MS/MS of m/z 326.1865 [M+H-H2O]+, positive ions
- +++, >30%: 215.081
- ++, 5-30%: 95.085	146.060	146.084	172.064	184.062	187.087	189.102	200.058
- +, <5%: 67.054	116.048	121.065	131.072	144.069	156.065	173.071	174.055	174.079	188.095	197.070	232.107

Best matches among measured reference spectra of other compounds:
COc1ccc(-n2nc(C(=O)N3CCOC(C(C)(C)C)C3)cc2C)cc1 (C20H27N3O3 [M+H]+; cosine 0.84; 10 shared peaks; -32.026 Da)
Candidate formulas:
C19H25N3O3 (+0.6 ppm), C17H22FN7 (-6.7 ppm), C11H30ClN7OS (-6.8 ppm); 39 CHNOPSFCl formulas within 10 ppm
Empirical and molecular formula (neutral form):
C19H25N3O3
Annotated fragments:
215.081 C12H11N2O2+; 200.058 C11H8N2O2+; 187.087 C11H11N2O+; 172.064 C10H8N2O+; 95.085 C7H11+
Write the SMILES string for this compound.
COc1ccc(-n2nc(C(=O)NCC3(O)CCCC3C)cc2C)cc1
Instrument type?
Bruker timsTOF Pro 2
CE:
40 eV
Collision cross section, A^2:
182.2
